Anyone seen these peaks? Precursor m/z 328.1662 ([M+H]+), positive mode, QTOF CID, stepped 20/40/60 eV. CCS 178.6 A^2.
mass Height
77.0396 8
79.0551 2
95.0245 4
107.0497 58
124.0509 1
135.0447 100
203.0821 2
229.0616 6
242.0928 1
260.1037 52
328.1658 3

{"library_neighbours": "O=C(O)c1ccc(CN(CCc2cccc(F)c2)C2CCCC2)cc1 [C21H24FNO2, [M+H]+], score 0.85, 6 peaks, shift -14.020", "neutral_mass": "327.1583", "formula": "C18H21N3O3", "fragments": "260.1037 C13H14N3O3+, 229.0616 C12H9N2O3+, 135.0447 C8H7O2+, 107.0497 C7H7O+, 95.0245 C4H3N2O+, 77.0396 C6H5+", "diagnostic_ions": "77.0396 = phenyl", "smiles": "c1cnn(C2CCCC2)c1C(=O)N(C)Cc1ccc(C(=O)O)cc1"}
